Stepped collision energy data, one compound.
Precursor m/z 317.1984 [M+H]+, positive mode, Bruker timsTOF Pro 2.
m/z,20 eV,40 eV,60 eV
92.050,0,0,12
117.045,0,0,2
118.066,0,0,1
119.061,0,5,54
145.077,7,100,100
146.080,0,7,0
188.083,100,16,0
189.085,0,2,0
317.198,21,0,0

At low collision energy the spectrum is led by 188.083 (C10H10N3O+); at high energy, 145.077 (C9H9N2+) takes over.
Q: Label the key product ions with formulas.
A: 188.083 C10H10N3O+; 145.077 C9H9N2+; 119.061 C7H7N2+; 92.050 C6H6N+
Q: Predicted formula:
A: C17H24N4O2
Q: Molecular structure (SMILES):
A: Cc1ccc2nc(CNC(=O)N3CC(C)OC(C)(C)C3)cn2c1
